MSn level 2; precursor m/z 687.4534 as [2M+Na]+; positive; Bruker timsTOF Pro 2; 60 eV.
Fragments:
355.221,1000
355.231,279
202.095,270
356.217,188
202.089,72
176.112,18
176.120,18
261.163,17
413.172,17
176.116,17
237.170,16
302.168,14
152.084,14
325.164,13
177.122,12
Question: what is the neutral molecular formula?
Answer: C17H28N6O
Question: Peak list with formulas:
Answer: 355.221 C17H28N6NaO+; 202.095 C9H13N3NaO+
Question: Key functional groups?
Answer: urea; pyrazole
Question: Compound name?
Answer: 1-[1-(3,5-dimethyl-1H-pyrazol-1-yl)propan-2-yl]-3-[(1-methyl-1H-pyrazol-4-yl)methyl]-3-propylurea
Question: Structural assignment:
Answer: CCCN(Cc1cnn(C)c1)C(=O)NC(C)Cn1nc(C)cc1C
